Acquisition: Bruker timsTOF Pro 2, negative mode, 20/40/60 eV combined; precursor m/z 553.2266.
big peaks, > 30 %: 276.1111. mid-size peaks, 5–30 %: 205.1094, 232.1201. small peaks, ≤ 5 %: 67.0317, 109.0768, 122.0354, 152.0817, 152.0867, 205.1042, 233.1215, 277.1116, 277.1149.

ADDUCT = [2M-H]-
FORMULA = C12H15N5O3
FRAGMENTS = 276.1111 C12H14N5O3-; 232.1201 C11H14N5O-; 152.0817 C7H10N3O-
SMILES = CCCn1nccc1C(=O)Nc1cnn(CC(=O)O)c1
